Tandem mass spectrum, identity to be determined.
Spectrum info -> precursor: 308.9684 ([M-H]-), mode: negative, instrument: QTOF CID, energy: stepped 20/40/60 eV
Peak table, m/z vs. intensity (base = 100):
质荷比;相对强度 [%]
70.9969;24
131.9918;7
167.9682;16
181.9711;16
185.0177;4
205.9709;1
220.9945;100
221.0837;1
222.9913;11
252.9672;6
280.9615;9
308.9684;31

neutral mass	309.9750
precursor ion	C11H6ClN4OS2-
fragments	181.9711 C7H3ClN2S-, 167.9682 C7H3ClNS-, 131.9918 C7H2NS-
formula	C11H7ClN4OS2
rdbe	10
groups	amide, benzene ring, thiazole, aryl chloride
smiles	Cc1nnsc1C(=O)Nc1nc2ccc(Cl)cc2s1
name	N-(6-chloro-1,3-benzothiazol-2-yl)-4-methyl-1,2,3-thiadiazole-5-carboxamide
